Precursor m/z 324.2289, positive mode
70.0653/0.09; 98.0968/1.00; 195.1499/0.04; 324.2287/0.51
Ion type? [M+H]+. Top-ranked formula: C17H29N3O3. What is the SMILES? CN1CCCCC1C(=O)NC1CC(N(CC(=O)O)CC2CC2)C1. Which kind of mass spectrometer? Bruker timsTOF Pro 2. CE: stepped 20/40/60 eV. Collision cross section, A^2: 179.9.
